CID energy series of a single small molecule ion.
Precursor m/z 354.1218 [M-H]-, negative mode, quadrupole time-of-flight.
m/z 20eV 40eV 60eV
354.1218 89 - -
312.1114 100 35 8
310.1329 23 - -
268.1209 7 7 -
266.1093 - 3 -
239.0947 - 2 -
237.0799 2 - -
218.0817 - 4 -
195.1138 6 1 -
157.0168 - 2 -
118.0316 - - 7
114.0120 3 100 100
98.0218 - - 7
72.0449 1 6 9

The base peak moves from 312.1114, C14H19ClN3O3-, at the lowest energy to 114.0120, C5H5ClN-, at the highest.
1. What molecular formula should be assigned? C16H22ClN3O4
2. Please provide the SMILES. CC(=O)N(CC(=O)O)C1CCCN(C(=O)c2cc(Cl)cn2C)CC1
